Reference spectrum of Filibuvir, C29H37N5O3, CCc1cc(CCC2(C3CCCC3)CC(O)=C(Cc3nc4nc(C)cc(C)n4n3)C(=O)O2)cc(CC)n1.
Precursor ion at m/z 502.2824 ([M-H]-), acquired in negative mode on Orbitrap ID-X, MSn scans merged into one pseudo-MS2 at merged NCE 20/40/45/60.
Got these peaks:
strong (>30%): 502.2805 148.1130 147.0675
medium (5-30%): 201.0778 66.0096 458.2911 243.0880 105.0457
